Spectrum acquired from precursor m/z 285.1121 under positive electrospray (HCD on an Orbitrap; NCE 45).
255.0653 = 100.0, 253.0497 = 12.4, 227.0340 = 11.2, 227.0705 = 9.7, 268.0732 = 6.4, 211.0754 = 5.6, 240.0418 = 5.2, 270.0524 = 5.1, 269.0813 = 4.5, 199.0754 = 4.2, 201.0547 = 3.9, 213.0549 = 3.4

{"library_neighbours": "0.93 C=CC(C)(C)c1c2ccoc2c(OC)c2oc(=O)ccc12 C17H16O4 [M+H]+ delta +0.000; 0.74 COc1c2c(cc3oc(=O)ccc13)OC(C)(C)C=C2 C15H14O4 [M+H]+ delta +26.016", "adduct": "[M+H]+", "neutral_mass": "284.1049", "formula": "C17H16O4", "fragments": "268.0732 C16H12O4+, 255.0653 C15H11O4+, 227.0705 C14H11O3+", "groups": "methoxy; benzene ring; furan", "name": "Furopinnarin", "smiles": "c1coc2c(C(C)(C)C=C)c3oc(=O)ccc3c(OC)c12", "main_genus": "Ruta"}
